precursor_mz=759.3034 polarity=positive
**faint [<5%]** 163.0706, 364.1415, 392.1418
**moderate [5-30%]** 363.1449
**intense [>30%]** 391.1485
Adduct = [2M+Na]+
Neutral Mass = 368.1572
Formula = C16H19F3N6O
Smiles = Cc1cc(C(F)(F)F)ccc1CN1CCN(C(=O)Cn2cnnn2)CC1
Instrument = Bruker timsTOF Pro 2
Collision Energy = 40 eV
Ccs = 283.1
